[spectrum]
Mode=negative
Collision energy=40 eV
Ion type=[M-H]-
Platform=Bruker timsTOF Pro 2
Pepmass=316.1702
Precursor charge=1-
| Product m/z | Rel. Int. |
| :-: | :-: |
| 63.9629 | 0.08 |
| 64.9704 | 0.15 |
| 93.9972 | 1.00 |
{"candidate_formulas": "C14H27N3O3S (+0.5 ppm), C22H23NO (-1.5 ppm), C9H22F3N7O2 (-3.9 ppm), C16H25F2NO3 (-8.7 ppm), C10H23N9OS (+9.0 ppm); 20 CHNOPSFCl formulas within 10 ppm", "formula": "C14H27N3O3S", "groups": "amide; sulfonamide; pyrrolidine", "smiles": "CNS(=O)(=O)NCC(=O)N1CCCC1CC1CCCCC1", "name": "({2-[2-(cyclohexylmethyl)pyrrolidin-1-yl]-2-oxoethyl}sulfamoyl)(methyl)amine"}
